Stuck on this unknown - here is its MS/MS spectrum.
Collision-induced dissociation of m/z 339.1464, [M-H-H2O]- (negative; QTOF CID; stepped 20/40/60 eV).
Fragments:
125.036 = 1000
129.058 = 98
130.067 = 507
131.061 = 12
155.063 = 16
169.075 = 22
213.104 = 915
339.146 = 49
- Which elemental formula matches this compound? C18H22N4O4
- Structure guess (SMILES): Cc1ccn(CC(=O)N2CCOC(C)C2c2nc(C3CC3)no2)c(=O)c1
